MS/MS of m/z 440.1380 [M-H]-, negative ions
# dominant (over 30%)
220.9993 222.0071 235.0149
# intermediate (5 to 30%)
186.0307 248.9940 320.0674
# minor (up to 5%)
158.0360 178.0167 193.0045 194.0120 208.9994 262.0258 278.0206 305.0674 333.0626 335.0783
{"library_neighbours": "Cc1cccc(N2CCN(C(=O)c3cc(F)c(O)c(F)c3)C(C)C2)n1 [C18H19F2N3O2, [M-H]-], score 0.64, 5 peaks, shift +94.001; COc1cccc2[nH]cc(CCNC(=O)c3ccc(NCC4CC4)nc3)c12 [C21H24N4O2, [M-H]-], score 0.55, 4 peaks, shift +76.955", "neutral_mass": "441.1455", "formula": "C23H24ClN3O4", "smiles": "c1(O)cc2oc(=O)c(CC(=O)N3CCN(CCc4ccccn4)CC3)c(C)c2cc1Cl", "instrument": "Orbitrap ID-X", "collision_energy": "NCE 60"}
